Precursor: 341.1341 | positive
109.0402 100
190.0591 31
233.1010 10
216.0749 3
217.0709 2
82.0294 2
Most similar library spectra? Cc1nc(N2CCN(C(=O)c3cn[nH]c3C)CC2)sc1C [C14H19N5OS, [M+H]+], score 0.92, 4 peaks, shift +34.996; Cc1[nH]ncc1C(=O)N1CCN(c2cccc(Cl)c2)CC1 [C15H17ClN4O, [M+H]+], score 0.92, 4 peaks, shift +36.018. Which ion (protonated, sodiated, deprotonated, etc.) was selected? [M+H]+. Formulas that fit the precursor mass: C11H25ClN6S2 (-0.7 ppm), C14H15F3N6O (+2.6 ppm), C15H23ClF2O4 (+4.5 ppm), C13H25O8P (-5.5 ppm), C9H21F4N4O3P (-5.6 ppm); 69 CHNOPSFCl formulas within 10 ppm. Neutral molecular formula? C14H15F3N6O. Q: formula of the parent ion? C14H16F3N6O+. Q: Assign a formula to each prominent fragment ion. 233.1010 C9H12F3N4+; 190.0591 C7H7F3N3+; 109.0402 C5H5N2O+. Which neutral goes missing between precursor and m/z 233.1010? C5H4N2O. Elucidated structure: Cc1[nH]ncc1C(=O)N1CCN(c2nccc(C(F)(F)F)n2)CC1. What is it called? 2-[4-(5-methyl-1H-pyrazole-4-carbonyl)piperazin-1-yl]-4-(trifluoromethyl)pyrimidine. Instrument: Bruker timsTOF Pro 2. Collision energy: 40 eV. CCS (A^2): 180.2.
